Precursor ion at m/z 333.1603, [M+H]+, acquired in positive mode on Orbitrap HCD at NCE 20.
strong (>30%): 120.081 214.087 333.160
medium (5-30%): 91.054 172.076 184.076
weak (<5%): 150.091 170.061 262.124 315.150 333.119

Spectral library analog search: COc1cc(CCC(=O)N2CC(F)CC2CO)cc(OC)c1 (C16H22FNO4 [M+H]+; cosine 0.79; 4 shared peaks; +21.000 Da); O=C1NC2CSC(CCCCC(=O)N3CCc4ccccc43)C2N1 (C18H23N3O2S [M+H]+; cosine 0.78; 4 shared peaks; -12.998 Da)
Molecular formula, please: C21H20N2O2
What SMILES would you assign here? CC(=O)Nc1cccc2ccc3c(c12)CN(Cc1ccccc1)CO3
